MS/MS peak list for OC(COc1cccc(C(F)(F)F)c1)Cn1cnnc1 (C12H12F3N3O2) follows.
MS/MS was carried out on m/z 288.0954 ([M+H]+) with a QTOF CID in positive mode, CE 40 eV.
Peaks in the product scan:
strong (>30%): 175.037 [C8H6F3O+] 145.027 [C7H4F3+] 127.036 126.067 70.040 [C2H4N3+]
medium (5-30%): 173.033 169.047 163.037 [C7H6F3O+] 153.052 147.043 [C7H6F3+] 143.031 141.052 133.045 110.072 83.048 82.040 [C3H4N3+]
CCS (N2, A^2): 165.9
